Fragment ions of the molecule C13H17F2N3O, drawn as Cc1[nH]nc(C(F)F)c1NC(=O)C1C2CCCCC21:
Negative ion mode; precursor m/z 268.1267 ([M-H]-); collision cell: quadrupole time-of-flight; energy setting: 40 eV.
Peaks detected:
185.059 (100), 228.114 (75), 200.082 (71), 107.050 (67), 135.082 (54), 133.066 (29), 134.036 (25), 93.009 (13), 147.044 (12), 148.052 (12), 174.067 (12), 106.041 (6), 172.076 (6), 184.051 (5), 146.061 (5), 79.055 (4), 157.054 (3), 172.054 (3), 226.099 (3), 144.083 (2)
